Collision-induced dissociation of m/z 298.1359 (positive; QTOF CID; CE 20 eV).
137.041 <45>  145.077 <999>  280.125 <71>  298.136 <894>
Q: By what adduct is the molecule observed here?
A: [M+H]+
Q: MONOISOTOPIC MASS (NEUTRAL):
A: 297.1277
Q: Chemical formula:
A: C17H16FN3O
Q: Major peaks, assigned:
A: 280.125 C17H15FN3+; 137.041 C8H6FO+
Q: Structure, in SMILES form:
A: c1cccc2nc(CCNC(=O)c3ccc(C)c(F)c3)[nH]c12
Q: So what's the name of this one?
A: N-[2-(1H-1,3-benzodiazol-2-yl)ethyl]-3-fluoro-4-methylbenzamide
